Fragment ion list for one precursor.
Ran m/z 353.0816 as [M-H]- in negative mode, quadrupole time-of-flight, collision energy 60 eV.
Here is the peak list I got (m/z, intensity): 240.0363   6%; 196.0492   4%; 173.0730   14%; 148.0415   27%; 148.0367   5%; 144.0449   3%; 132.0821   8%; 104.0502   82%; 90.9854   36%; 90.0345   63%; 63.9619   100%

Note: [M-H]- assumed; M = 353.0816 + 1.0073 = 354.0889 Da.
Elemental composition C15H18N2O6S (+0.9 ppm, RDBE 8), picked from 126 formulas within 10 ppm.
Subformula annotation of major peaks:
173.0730 C10H9N2O-, loss of C5H8O5S
148.0415 C8H6NO2-, loss of C7H11NO4S
132.0821 C9H10N-, loss of C6H7NO6S
104.0502 C7H6N-, loss of C8H11NO6S
90.9854 C2H3O2S-, loss of C13H14N2O4
90.0345 C6H4N-, loss of C9H13NO6S
63.9619 O2S-, loss of C15H17N2O4
Thus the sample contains 4-[3-(1,1-dioxo-1lambda6,2-thiazolidin-2-yl)benzoyl]morpholine-3-carboxylic acid (C15H18N2O6S), drawn as O=C(O)C1COCCN1C(=O)c1cccc(N2CCCS2(=O)=O)c1.
Stereoisomers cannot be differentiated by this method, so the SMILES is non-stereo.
